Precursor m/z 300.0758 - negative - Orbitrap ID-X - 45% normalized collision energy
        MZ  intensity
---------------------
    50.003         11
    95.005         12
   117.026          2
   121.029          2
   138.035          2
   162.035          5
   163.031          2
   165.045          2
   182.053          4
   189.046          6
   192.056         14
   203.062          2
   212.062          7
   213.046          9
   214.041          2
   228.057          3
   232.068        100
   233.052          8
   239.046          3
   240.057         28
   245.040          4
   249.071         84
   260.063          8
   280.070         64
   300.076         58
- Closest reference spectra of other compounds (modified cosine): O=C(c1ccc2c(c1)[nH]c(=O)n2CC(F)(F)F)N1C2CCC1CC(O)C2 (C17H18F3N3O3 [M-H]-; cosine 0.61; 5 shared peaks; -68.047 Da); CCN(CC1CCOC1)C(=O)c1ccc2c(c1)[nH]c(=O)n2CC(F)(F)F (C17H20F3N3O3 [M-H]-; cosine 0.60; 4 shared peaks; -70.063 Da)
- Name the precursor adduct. [M-H]-
- MONOISOTOPIC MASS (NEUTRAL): 301.0838
- What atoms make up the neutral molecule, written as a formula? C13H11F4N3O
- Which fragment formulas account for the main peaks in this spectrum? 280.070 C13H9F3N3O-, 249.071 C12H9F2N3O-, 240.057 C13H7FN3O-, 232.068 C12H8F2N3-, 192.056 C12H6N3-
- Substructure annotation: aniline nitrogen; benzene ring; pyrimidine
- Resolved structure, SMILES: Cc1nc(Nc2ccc(OC(F)F)cc2)cc(C(F)F)n1
